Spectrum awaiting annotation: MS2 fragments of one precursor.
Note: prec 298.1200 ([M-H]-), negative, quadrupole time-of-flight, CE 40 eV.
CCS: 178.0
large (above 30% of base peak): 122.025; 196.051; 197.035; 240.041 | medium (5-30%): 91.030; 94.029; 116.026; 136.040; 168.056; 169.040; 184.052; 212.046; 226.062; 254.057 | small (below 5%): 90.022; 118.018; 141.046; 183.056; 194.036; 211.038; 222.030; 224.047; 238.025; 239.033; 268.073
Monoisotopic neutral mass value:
299.1270
Which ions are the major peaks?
240.041 C12H6N3O3-; 196.051 C11H6N3O-; 91.030 C5H3N2-
Assigned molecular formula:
C16H17N3O3
Q: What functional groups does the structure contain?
amide; methoxy; nitrile; benzene ring
Inferred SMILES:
COc1ccc(NC(=O)c2cc(C#N)c[nH]2)cc1OC(C)C
